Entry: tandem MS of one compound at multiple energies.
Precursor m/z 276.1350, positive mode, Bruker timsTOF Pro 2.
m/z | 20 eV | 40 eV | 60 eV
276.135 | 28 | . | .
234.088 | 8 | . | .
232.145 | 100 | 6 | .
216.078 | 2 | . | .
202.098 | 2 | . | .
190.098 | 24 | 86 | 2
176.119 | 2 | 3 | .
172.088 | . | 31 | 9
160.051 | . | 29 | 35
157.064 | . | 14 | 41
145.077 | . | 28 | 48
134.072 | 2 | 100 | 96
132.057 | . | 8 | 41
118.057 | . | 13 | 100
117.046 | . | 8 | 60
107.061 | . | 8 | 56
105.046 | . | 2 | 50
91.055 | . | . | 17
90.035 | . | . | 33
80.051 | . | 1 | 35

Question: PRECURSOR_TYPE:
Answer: [M+H]+
Question: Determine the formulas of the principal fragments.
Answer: 232.145 C13H18N3O+, 190.098 C10H12N3O+, 172.088 C10H10N3+, 160.051 C8H6N3O+, 145.077 C9H9N2+, 134.072 C7H8N3+, 132.057 C7H6N3+, 117.046 C7H5N2+
Question: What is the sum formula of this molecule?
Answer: C14H17N3O3
Question: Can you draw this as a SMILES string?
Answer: CC(C(=O)O)C(=O)Nc1ccc2cn(C(C)C)nc2c1
